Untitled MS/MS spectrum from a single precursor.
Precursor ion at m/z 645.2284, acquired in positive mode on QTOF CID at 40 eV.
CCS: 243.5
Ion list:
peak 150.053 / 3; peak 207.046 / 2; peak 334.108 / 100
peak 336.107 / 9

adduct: [2M+Na]+
neutral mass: 311.1191
precursor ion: C30H42N2NaO8S2+
formula: C15H21NO4S
rdbe: 6
groups: carboxylic acid; sulfonamide; benzene ring
smiles: Cc1cc(C)c(S(=O)(=O)N(CCC(=O)O)C2CC2)c(C)c1
